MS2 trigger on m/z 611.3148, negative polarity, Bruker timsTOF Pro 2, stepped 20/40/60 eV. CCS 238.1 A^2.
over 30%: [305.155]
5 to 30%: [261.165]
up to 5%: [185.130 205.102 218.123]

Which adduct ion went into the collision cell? [2M-H]-
Determine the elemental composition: C13H26N2O4S
Structure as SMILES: CCCCS(=O)(=O)N1CCCC(N(C)CC(=O)O)CC1
